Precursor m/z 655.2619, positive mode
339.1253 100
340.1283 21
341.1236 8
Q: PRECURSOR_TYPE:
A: [2M+Na]+
Q: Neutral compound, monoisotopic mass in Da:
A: 316.1358
Q: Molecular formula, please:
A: C16H20N4OS
Q: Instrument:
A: Bruker timsTOF Pro 2
Q: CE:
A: 20 eV
Q: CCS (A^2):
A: 269.7
